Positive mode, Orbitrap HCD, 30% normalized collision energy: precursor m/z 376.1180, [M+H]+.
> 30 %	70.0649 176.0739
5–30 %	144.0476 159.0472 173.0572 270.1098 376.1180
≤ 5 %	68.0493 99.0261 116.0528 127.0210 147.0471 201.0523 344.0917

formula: C17H20F3NO3S
fragments: 176.0739 C7H14NO2S+; 144.0476 C6H10NOS+; 70.0649 C4H8N+
smiles: FC(F)(F)c1ccc(CCC(=O)N2CCC(SCC(=O)OC)C2)cc1
